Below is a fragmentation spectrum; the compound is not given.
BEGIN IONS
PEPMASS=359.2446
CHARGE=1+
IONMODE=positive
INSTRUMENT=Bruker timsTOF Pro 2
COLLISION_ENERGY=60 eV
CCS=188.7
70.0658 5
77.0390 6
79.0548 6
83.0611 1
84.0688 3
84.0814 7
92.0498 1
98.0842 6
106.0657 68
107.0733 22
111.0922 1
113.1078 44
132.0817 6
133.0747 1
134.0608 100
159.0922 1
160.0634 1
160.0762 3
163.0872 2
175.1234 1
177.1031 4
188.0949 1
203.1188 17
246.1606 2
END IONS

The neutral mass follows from [M+H]+ as 359.2446 - 1.0073 = 358.2373 Da.
Candidates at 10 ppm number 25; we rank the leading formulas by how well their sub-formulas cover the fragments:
C20H30N4O2 +1.2 ppm, 100%
C15H31ClN8 +3.6 ppm, 95%
C13H27FN10O +5.6 ppm, 93%
C16H26N10 +8.7 ppm, 58%
Of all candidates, C20H30N4O2 explains the product ions best (+1.2 ppm, RDBE 8).
Fragment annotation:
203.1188 C12H15N2O+, loss of C8H16N2O
134.0608 C8H8NO+, loss of C12H23N3O
113.1078 C6H13N2+, loss of C14H18N2O2
107.0733 C7H9N+, loss of C13H22N3O2
106.0657 C7H8N+, loss of C13H23N3O2
98.0842 C5H10N2+, loss of C15H21N2O2
84.0814 C5H10N+, loss of C15H21N3O2
79.0548 C6H7+, loss of C14H24N4O2
77.0390 C6H5+, loss of C14H26N4O2
Proposed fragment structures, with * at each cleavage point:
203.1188 *CCN(CC*)C(=O)Cc1ccc(C)nc1
134.0608 *C(=O)Cc1ccc(C)nc1
113.1078 *C(C)N1CCN(*)CC1
107.0733 *Cc1ccc(C)nc1
We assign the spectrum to N-cyclopentyl-2-{4-[2-(6-methylpyridin-3-yl)acetyl]piperazin-1-yl}propanamide, formula C20H30N4O2, SMILES Cc1ccc(CC(=O)N2CCN(C(C)C(=O)NC3CCCC3)CC2)cn1.
Any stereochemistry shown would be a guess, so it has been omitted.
